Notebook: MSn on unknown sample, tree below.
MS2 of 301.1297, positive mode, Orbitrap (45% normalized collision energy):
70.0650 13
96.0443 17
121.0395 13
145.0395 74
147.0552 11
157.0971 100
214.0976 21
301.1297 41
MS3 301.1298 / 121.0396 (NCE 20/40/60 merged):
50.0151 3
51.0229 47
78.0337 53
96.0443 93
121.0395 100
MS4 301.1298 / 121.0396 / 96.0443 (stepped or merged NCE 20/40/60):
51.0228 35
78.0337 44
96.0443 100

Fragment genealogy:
C15H17N4O3+, minus C9H12N2O2 gives C6H5N2O+
1. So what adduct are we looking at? [M+H]+
2. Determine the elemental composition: C15H16N4O3
3. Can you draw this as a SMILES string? O=C1OCCN1C1CCN(c2cc(=O)n3ccccc3n2)C1
